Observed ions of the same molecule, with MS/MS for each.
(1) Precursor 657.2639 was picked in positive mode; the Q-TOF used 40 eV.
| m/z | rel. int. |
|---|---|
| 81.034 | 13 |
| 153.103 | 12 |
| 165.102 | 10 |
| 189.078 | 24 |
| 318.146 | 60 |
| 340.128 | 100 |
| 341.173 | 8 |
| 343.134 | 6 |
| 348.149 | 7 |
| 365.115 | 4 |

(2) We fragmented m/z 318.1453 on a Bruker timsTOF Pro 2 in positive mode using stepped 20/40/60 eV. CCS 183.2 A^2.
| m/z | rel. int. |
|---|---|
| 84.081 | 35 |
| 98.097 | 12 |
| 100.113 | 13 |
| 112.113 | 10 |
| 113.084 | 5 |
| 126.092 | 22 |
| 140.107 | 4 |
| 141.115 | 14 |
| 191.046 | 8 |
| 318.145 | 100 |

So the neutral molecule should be 317.1373 from 657.2639 as [2M+Na]+; 317.1380 from 318.1453 as [M+H]+.
{"formula": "C16H19N3O4", "fragments": "from the [2M+Na]+ precursor, 340.128 C16H19N3NaO4+, 81.034 C5H5O+", "smiles": "CC1CCN(C(=O)COc2ccc3oc(C(N)=O)nc3c2)CC1"}
